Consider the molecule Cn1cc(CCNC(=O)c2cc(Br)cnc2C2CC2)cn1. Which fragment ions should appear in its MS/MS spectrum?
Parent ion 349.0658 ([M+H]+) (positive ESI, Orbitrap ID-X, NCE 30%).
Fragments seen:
109.0760 = 100,
117.0573 = 5,
145.0523 = 4,
195.9757 = 15,
223.9706 = 65
